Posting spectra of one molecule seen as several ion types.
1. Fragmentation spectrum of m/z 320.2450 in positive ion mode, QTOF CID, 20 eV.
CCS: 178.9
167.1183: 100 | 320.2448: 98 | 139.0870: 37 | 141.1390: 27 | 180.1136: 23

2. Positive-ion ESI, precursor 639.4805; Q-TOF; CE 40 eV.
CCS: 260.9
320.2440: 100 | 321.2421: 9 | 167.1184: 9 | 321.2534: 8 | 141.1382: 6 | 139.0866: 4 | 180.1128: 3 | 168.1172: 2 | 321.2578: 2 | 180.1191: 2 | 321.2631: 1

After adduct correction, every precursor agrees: 319.2377 from 320.2450 as [M+H]+, 319.2366 from 639.4805 as [2M+H]+.
Neutral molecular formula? C17H29N5O. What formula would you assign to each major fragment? from the [2M+H]+ precursor, 320.2440 C17H30N5O+; 167.1184 C9H15N2O+; 141.1382 C8H17N2+; 139.0866 C7H11N2O+. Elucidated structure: C1CC2CN(C)CCC1N2C(=O)Nc1c(C)nn(C(C)C)c1C.
